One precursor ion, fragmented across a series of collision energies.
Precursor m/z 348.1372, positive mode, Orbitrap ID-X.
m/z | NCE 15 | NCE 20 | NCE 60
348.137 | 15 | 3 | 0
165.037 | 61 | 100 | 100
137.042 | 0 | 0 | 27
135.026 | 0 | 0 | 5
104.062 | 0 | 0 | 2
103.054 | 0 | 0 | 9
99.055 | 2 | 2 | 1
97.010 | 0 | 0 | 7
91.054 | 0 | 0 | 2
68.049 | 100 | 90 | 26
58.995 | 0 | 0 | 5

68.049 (C4H6N+) is most intense at low collision energy but is overtaken by 165.037 (C9H9OS+) at high collision energy.
Adduct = [M+H]+
Fragments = 165.037 C9H9OS+; 137.042 C8H9S+; 68.049 C4H6N+
Formula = C17H21N3O3S
Smiles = CCc1nnc(C2CC(O)CN2C(=O)c2csc3c2CCCC3)o1
